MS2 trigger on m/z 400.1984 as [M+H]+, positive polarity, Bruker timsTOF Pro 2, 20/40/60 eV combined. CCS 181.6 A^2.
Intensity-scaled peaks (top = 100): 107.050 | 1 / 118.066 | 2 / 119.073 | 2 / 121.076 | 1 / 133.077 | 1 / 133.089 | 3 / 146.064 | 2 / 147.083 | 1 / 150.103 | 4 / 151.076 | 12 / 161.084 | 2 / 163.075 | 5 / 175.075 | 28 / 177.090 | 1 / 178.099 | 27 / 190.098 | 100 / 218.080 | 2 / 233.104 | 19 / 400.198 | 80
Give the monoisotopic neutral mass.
399.1907
Which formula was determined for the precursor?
C20H26N5O4+
Which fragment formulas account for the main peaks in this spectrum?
233.104 C11H13N4O2+, 190.098 C10H12N3O+, 178.099 C9H12N3O+
Which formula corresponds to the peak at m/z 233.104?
C11H13N4O2+
To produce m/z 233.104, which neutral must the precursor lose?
C9H13NO2
So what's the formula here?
C20H25N5O4
In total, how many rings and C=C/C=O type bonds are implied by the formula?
11
Predicted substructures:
methoxy; urea; benzene ring; pyridine; pyrazole
2D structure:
COc1ccc(CNC(=O)NCc2c(C)nc3c(c2C)c(=O)[nH]n3C)cc1OC
